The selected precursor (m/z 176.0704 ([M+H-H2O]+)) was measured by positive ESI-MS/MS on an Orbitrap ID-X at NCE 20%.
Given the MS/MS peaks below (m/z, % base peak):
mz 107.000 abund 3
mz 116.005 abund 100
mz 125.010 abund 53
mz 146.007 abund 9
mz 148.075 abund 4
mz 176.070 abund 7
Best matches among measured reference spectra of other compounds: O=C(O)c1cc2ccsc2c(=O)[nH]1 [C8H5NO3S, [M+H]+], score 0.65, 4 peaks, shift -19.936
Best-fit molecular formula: C10H11NO3
Peak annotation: 148.075 C9H10NO+
What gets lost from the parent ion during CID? CO (carbon monoxide) to 148.075
Calc. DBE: 6
Structure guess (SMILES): CC(=O)Nc1cc(C(=O)O)ccc1C
Name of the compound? 3-acetamido-4-methylbenzoic acid
